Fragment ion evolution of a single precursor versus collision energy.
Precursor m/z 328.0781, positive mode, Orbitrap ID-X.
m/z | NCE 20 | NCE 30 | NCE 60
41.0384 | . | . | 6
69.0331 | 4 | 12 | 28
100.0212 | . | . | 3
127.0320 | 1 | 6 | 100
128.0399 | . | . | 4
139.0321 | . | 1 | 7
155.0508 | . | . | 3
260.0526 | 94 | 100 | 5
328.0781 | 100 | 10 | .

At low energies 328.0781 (C13H18N3O3S2+) dominates the spectrum; 127.0320 (C5H7N2S+) does so at high energies.
ADDUCT: [M+H]+
FRAGMENTS: 260.0526 C9H14N3O2S2+; 127.0320 C5H7N2S+; 69.0331 C4H5O+
FORMULA: C13H17N3O3S2
SMILES: O=C(Nc1nc2c(s1)CN(S(=O)(=O)C1CC1)CC2)C1CC1
NAME: N-[5-(cyclopropanesulfonyl)-4H,5H,6H,7H-[1,3]thiazolo[5,4-c]pyridin-2-yl]cyclopropanecarboxamide
